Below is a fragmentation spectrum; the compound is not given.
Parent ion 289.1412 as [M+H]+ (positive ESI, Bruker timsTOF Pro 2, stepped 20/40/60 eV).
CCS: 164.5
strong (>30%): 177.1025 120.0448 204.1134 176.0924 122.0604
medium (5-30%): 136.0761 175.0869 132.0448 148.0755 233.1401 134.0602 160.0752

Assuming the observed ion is [M+H]+, M is 289.1412 - 1.0073 = 288.1339 Da.
Mass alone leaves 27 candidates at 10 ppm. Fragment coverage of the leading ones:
C13H16N6O2 +1.6 ppm, 100%
C10H17FN6O3 -2.4 ppm, 76%
C10H20ClF3N4 +3.7 ppm, 78%
C11H21N4O3P -4.2 ppm, 75%
C8H17ClN10 +4.5 ppm, 84%
Chosen: C13H16N6O2. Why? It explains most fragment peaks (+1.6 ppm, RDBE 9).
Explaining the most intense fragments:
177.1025 C10H13N2O+, loss of C3H4N4O
175.0869 C10H11N2O+, loss of C3H6N4O
160.0752 C10H10NO+, loss of C3H7N5O
148.0755 C9H10NO+, loss of C4H7N5O
136.0761 C8H10NO+, loss of C5H7N5O
134.0602 C8H8NO+, loss of C5H9N5O
132.0448 C8H6NO+, loss of C5H11N5O
122.0604 C7H8NO+, loss of C6H9N5O
120.0448 C7H6NO+, loss of C6H11N5O
Substructure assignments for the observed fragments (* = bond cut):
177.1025 *N1CCN(c2ccccc2O)CC1
175.0869 *N1CCN(c2ccccc2O)CC1
160.0752 *CCN(CC*)c1ccccc1O
Note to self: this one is O=C(Cn1cnnn1)N1CCN(c2ccccc2O)CC1, C13H16N6O2.
